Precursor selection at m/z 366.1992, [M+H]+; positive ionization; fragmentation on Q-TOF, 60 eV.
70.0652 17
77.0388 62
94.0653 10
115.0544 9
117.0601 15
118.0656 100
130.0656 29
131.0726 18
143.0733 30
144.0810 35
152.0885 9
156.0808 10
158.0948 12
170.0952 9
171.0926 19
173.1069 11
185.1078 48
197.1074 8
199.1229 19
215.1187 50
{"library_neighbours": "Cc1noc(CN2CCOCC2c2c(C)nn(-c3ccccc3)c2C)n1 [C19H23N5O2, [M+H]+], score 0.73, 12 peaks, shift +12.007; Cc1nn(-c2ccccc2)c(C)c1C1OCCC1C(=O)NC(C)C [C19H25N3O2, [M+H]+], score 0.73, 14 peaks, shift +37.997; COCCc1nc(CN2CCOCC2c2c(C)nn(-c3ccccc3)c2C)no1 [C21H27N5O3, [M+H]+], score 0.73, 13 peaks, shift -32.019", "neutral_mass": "365.1915", "formula": "C19H25F2N3O2", "precursor_ion": "C19H26F2N3O2+", "rdbe": "8", "name": "4-[2-(2,2-difluoroethoxy)ethyl]-3-(3,5-dimethyl-1-phenyl-1H-pyrazol-4-yl)morpholine", "smiles": "Cc1nn(-c2ccccc2)c(C)c1C1COCCN1CCOCC(F)F"}
